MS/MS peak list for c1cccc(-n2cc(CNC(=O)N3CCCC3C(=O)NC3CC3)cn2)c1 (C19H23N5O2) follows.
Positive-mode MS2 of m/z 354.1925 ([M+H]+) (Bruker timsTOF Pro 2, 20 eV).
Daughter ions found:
strong (>30%): 157.077 [C10H9N2+]
medium (5-30%): 155.119 [C8H15N2O+] 181.098 [C9H13N2O2+]
weak (<5%): 70.066 [C4H8N+] 269.140 [C15H17N4O+]
